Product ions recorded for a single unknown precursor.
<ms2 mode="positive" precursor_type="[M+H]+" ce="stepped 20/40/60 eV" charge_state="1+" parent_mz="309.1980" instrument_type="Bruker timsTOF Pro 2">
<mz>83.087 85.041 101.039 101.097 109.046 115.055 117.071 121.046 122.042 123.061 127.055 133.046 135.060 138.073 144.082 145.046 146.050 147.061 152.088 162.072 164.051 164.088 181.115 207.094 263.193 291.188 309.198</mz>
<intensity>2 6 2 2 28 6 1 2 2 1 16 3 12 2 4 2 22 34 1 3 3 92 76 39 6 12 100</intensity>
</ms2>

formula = C17H25FN2O2
name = rac-1-[(3R,4S)-3-amino-4-(2-fluorophenyl)pyrrolidin-1-yl]-2-hydroxy-3,3-dimethylpentan-1-one
smiles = CCC(C)(C)C(O)C(=O)N1CC(N)C(c2ccccc2F)C1
